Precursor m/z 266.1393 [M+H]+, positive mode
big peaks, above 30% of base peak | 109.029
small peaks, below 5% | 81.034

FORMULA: C14H19NO4
FRAGMENTS: 109.029 C6H5O2+
GROUPS: ester; amide; methoxy; piperidine; furan
SMILES: COC(=O)C1CCN(C(=O)c2ccoc2C)CC1C
INSTRUMENT: Bruker timsTOF Pro 2
COLLISION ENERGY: 60 eV
CCS: 158.4
